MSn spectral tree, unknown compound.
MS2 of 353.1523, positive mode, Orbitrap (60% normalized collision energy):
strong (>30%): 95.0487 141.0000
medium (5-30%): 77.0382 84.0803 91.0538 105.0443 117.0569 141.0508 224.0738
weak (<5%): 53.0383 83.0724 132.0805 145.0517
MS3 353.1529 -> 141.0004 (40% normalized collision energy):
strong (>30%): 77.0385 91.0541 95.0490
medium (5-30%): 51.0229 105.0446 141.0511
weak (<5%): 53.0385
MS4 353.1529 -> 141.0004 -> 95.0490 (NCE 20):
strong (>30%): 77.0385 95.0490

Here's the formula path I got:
C17H25N2O4S+ -(C11H20N2O2)-> C6H5O2S+
adduct: [M+H]+
formula: C17H24N2O4S
smiles: O=C(NCC1CCCO1)C1CCCCN1S(=O)(=O)c1ccccc1
